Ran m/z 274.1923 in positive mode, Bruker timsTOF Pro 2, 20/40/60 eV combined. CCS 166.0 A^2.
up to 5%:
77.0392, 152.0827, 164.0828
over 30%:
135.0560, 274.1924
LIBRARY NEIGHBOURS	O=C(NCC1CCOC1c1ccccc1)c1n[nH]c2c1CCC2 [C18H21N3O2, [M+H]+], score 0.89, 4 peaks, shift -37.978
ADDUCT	[M+H]+
FORMULA	C16H23N3O
SMILES	O=C(c1cc2n(n1)CCC2)N1CCCC1C1CCCC1
